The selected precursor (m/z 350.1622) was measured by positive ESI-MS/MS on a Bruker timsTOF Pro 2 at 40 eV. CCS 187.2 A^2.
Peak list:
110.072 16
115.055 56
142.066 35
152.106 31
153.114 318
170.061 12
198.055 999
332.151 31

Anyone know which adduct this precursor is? [M+H]+. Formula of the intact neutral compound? C19H19N5O2. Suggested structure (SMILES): CCc1nnc2n1CCN(C(=O)c1ccc(-c3ccccc3)[nH]c1=O)C2.
